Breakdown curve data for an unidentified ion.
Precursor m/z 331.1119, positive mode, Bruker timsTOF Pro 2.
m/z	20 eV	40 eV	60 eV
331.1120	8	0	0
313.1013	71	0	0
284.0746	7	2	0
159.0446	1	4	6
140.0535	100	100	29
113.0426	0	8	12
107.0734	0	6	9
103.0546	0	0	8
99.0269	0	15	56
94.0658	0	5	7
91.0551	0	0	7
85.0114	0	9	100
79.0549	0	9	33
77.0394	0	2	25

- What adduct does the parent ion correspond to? [M+H]+
- Best-fit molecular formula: C17H18N2O3S
- Connectivity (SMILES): CC(C)c1csc(CNC(=O)c2oc3ccccc3c2CO)n1
